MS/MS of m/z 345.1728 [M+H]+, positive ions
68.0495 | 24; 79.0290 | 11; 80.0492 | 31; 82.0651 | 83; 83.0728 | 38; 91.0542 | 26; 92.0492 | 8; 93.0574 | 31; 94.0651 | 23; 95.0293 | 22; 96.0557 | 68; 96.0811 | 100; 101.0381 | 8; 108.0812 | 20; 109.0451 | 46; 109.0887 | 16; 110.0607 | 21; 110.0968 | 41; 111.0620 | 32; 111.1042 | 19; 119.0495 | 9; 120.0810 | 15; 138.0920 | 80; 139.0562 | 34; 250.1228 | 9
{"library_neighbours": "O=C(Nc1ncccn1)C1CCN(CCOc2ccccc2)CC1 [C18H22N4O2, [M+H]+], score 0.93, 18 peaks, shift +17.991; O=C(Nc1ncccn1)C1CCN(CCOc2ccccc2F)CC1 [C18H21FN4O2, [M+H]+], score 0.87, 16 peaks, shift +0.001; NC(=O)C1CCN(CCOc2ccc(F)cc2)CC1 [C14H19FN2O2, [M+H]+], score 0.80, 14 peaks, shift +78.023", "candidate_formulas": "C15H22F2N4O3 (-1.4 ppm), C18H21FN4O2 (+1.9 ppm), C14H29FO6S (-4.0 ppm), C13H24N6O3S (+7.2 ppm), C23H21FN2 (-9.7 ppm); 56 CHNOPSFCl formulas within 10 ppm", "formula": "C18H21FN4O2", "fragments": "139.0562 C8H8FO+; 111.0620 C7H8F+; 110.0968 C7H12N+; 109.0451 C7H6F+; 96.0811 C6H10N+; 96.0557 C4H6N3+; 83.0728 C5H9N+; 82.0651 C5H8N+", "rdbe": "10", "smiles": "O=C(Nc1ncccn1)C1CCN(CCOc2cccc(F)c2)CC1", "instrument": "Bruker timsTOF Pro 2", "collision_energy": "60 eV", "ccs": "183.4"}
